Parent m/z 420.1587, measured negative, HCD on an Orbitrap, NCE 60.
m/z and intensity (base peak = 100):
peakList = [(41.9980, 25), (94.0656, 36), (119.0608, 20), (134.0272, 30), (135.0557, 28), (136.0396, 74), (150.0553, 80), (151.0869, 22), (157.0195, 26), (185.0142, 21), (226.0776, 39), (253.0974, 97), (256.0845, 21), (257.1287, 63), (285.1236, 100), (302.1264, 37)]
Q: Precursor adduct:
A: [M-H]-
Q: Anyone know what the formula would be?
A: C20H27N3O5S
Q: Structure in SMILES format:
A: COc1ccc(OC)c(CNC(=O)c2[nH]c(C)c(S(=O)(=O)N3CCCC3)c2C)c1
Q: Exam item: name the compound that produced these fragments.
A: N-[(2,5-DIMETHOXYPHENYL)METHYL]-3,5-DIMETHYL-4-(PYRROLIDINE-1-SULFONYL)-1H-PYRROLE-2-CARBOXAMIDE
